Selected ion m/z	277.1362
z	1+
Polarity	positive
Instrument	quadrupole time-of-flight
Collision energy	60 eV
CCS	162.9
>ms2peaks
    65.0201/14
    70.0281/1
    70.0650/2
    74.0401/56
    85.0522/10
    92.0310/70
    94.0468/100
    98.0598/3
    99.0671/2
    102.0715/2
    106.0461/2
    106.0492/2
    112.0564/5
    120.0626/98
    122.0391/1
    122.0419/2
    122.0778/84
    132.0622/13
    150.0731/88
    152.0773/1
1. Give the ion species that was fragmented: [M+H]+
2. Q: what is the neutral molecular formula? C12H18F2N2O3
3. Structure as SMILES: O=C(NC1C2COCC21)C1COCCN1CC(F)F
4. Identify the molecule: 4-(2,2-difluoroethyl)-N-[(1R,5S,6R)-3-oxabicyclo[3.1.0]hexan-6-yl]morpholine-3-carboxamide
